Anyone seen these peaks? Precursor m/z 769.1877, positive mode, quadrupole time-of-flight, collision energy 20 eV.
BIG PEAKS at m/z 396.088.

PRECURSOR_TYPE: [2M+Na]+. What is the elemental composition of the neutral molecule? C19H19NO5S. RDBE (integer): 11.
